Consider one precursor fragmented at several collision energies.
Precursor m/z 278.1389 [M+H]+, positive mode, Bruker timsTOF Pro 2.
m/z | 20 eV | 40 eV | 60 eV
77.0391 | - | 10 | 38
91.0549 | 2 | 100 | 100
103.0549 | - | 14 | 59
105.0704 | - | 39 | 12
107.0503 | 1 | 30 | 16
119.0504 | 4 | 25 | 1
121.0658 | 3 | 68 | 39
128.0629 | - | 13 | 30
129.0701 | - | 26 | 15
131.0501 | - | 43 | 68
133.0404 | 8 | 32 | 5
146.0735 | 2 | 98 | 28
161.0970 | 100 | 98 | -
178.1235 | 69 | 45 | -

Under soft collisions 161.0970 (C11H13O+) leads; under hard collisions 91.0549 (C7H7+) leads.
fragments	178.1235 C11H16NO+, 161.0970 C11H13O+, 146.0735 C10H10O+, 131.0501 C9H7O+, 129.0701 C10H9+, 128.0629 C10H8+, 121.0658 C8H9O+, 119.0504 C8H7O+
formula	C15H19NO4
smiles	COc1ccccc1C1(CNC(=O)C(C)C(=O)O)CC1
